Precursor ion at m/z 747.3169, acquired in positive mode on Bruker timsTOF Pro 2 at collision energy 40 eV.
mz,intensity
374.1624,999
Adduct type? [2M+H]+. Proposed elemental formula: C21H19N5O2. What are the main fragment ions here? 374.1624 C21H20N5O2+.
